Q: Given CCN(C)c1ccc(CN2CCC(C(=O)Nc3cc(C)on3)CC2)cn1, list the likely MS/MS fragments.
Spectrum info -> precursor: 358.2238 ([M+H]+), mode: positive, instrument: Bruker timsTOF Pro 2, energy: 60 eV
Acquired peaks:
30-100%: 149.108, 121.077, 94.065, 134.085
5-30%: 93.058, 107.071, 109.077, 106.066, 119.061, 108.081, 92.050, 133.077, 120.069, 151.124, 137.108, 105.046, 80.050
0-5%: 96.081, 123.092, 122.097
CCS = 183.8
